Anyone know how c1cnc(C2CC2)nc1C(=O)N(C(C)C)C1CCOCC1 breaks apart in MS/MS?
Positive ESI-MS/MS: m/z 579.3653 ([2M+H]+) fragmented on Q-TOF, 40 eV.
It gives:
dominant | 290.188 [C16H24N3O2+] 206.130 [C11H16N3O+] 248.140 [C13H18N3O2+]
intermediate | 164.082 [C8H10N3O+] 218.131 [C12H16N3O+]
minor | 121.078
